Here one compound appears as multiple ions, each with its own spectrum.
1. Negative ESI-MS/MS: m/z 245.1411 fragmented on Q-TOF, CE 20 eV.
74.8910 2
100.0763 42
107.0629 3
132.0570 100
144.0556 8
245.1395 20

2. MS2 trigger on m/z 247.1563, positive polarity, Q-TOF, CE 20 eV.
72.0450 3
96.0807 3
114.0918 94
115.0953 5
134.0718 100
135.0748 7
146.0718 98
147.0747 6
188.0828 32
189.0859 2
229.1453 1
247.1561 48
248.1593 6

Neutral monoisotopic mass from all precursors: 246.1484 from 245.1411 as [M-H]-, 246.1490 from 247.1563 as [M+H]+.
FORMULA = C13H18N4O
FRAGMENTS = from the [M+H]+ precursor, 188.0828 C10H10N3O+, 146.0718 C8H8N3+, 134.0718 C7H8N3+, 114.0918 C6H12NO+, 96.0807 C6H10N+
SMILES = CCCNC(=O)CCNc1nc(C)ccc1C#N
